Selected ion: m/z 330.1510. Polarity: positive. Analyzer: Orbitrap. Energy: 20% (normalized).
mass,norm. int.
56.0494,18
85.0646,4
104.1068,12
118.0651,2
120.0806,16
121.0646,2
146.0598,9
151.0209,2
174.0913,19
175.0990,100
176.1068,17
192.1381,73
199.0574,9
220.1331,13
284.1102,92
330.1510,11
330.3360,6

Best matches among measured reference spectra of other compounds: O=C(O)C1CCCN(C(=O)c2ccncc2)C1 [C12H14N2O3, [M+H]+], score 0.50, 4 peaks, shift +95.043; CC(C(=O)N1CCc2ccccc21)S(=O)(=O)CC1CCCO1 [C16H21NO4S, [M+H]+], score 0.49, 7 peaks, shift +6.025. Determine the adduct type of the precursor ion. [M+H]+. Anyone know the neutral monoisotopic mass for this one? 329.1449. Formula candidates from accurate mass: C12H20FN7OS (+1.0 ppm), C11H22ClF2N5O2 (+2.2 ppm), C17H22F3NS (+3.7 ppm), C19H23NO2S (-3.7 ppm), C9H18F3N7O3 (+4.3 ppm); 24 CHNOPSFCl formulas within 5 ppm. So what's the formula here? C19H23NO2S. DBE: 9. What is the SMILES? C(CNC(=O)C(Sc1ccccc1)c1ccccc1)COCC.
